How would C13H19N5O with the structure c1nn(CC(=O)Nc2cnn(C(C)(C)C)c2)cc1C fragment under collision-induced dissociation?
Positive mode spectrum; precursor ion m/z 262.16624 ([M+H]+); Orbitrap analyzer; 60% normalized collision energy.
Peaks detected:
tall (over 30%) at m/z 95.06063 [C5H7N2+].
medium (5 to 30%) at m/z 57.07002 [C4H9+] 68.04961 96.05592 [C4H6N3+].
short (up to 5%) at m/z 41.03874 [C3H5+] 65.03873 69.04488 [C3H5N2+] 83.06060 [C4H7N2+].
